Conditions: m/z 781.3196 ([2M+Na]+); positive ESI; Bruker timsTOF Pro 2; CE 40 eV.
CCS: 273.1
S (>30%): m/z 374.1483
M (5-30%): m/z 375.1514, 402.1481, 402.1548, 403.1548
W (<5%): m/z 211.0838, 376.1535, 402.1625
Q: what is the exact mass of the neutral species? 379.1644
Ion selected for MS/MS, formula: C40H42N10NaO6+
Annotated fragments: 402.1548 C20H21N5NaO3+
What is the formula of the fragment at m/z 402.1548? C20H21N5NaO3+
Provide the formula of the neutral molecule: C20H21N5O3
Determine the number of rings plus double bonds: 13
Notes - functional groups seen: amide, methoxy, benzene ring
Output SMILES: COc1ccc(-c2nnn(CC(=O)N3CCc4ccccc4C3)n2)cc1OC
